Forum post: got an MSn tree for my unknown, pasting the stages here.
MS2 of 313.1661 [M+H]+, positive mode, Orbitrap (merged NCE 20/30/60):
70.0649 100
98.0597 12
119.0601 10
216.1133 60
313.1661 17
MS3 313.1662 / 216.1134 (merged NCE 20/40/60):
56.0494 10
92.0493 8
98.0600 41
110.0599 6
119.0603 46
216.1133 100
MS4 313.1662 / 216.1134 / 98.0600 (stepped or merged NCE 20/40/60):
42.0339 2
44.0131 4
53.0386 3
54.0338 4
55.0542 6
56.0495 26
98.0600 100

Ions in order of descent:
C17H21N4O2+, minus C5H7NO gives C12H14N3O+, minus C7H6N2 gives C5H8NO+
Anyone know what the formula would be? C17H20N4O2. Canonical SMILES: N(C(=O)C1CCCN1)c1cccc(-c2nc(=O)cc(CC)[nH]2)c1.
